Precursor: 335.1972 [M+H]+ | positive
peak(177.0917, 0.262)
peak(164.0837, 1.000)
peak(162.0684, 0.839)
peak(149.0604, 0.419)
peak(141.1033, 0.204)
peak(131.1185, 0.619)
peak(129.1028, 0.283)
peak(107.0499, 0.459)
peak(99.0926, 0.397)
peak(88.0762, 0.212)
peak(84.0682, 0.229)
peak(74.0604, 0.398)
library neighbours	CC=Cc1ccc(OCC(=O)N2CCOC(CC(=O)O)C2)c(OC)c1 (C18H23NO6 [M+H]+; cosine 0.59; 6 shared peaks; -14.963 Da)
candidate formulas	C18H26N2O4 (+2.0 ppm), C16H31O5P (-3.0 ppm), C18H26F4O (-6.1 ppm); 27 CHNOPSFCl formulas within 10 ppm
formula	C18H26N2O4
smiles	CC=Cc1ccc(OCC(=O)N2CCN(CCO)CC2)c(OC)c1
instrument	Bruker timsTOF Pro 2
collision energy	40 eV
ccs	184.5
